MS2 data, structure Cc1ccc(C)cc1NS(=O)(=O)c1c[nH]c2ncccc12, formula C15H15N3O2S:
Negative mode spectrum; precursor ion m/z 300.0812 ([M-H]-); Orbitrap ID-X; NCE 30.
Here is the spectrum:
strong (>30%): 117.0451 179.9989
medium (5-30%): 132.0322 300.0800
